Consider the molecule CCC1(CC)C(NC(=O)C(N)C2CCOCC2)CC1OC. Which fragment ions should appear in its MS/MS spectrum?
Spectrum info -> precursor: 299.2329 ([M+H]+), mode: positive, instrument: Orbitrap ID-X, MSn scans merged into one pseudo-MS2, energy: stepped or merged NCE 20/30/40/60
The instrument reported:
41.0386;23
55.0542;23
67.0541;69
71.0490;33
97.0647;39
109.1011;100
114.0912;23
138.0662;21
